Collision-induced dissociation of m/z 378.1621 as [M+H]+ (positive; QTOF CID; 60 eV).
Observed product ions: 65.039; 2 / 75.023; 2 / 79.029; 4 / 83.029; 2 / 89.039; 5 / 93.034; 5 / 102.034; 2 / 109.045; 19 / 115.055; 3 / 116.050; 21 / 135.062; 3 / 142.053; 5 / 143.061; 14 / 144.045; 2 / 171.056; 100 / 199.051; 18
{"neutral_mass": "377.1540", "formula": "C22H20FN3O2", "rdbe": "14", "groups": "amide; benzene ring; pyrrolidine; aryl fluoride", "smiles": "O=C(c1cccc(Oc2cnccn2)c1)N1CCCC1Cc1cccc(F)c1"}
